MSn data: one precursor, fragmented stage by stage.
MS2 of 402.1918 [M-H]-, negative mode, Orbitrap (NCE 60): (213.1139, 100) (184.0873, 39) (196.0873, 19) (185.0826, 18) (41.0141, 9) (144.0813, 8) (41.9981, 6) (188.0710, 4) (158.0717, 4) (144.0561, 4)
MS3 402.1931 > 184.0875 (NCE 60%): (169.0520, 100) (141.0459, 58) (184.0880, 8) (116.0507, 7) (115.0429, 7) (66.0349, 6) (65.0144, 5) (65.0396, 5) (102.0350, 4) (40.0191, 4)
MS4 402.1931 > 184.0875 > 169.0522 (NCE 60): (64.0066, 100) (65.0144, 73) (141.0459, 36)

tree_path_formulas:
C23H24N5O2- -(C12H14N2O2)-> C11H10N3-
1. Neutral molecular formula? C23H25N5O2
2. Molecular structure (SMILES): Cc1cc(C)cc(C(=O)NCC(=O)N2CCCC2c2nc(-c3ccccc3)n[nH]2)c1
